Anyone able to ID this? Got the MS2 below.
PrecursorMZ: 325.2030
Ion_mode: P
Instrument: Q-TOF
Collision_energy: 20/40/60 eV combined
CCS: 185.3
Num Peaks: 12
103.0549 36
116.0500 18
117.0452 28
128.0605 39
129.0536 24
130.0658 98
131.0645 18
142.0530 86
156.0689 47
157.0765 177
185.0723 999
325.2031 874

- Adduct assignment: [M+H]+
- Exact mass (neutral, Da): 324.1950
- Looking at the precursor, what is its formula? C19H25N4O+
- Provide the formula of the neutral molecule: C19H24N4O
- What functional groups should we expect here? amide, tertiary amine, benzene ring, pyrrolidine, pyrazole
- Tentative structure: Cc1cnn(-c2ccc(C(=O)NCC3CCN(C4CC4)C3)cc2)c1
